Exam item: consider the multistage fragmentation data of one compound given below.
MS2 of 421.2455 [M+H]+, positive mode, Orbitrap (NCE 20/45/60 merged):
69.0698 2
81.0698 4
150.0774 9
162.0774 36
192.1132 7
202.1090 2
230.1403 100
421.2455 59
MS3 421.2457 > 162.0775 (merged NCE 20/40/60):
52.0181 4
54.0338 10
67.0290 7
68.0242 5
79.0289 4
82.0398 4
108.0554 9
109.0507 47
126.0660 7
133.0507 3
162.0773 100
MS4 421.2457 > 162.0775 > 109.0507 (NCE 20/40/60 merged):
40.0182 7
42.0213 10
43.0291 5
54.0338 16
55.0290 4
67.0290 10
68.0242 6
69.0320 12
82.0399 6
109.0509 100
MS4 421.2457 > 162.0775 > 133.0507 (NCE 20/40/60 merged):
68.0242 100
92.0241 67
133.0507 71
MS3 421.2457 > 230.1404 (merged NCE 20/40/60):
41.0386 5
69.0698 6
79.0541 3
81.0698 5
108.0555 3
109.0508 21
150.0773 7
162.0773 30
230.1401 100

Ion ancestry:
C22H29N8O+ -(C15H21N3O)-> C7H8N5+ -(C3H3N)-> C4H5N4+
C22H29N8O+ -(C15H21N3O)-> C7H8N5+ -(CH3N)-> C6H5N4+
C22H29N8O+ -(C10H13N3O)-> C12H16N5+
Which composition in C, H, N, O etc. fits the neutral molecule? C22H28N8O
Inferred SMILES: Cc1cc(N2CCC(COc3ccc4nc(C(C)(C)C)cn4n3)CC2)n2ncnc2n1
